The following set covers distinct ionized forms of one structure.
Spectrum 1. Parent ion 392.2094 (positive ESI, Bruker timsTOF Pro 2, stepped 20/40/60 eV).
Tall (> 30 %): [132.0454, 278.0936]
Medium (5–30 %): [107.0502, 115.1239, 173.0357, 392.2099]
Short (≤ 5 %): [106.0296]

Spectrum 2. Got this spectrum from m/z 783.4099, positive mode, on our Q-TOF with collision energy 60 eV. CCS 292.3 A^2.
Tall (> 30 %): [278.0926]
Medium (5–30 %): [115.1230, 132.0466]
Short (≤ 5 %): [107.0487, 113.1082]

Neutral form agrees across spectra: 391.2021 from 392.2094 as [M+H]+, 391.2013 from 783.4099 as [2M+H]+.
1. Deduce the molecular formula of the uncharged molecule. C22H25N5O2
2. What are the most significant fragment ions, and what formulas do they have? from the [M+H]+ precursor, 278.0936 C16H12N3O2+; 173.0357 C9H5N2O2+; 132.0454 C8H6NO+; 115.1239 C6H15N2+
3. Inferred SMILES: CCN1CCN(Cc2ccc(NC(=O)c3cc(-c4cccnc4)on3)cc2)CC1
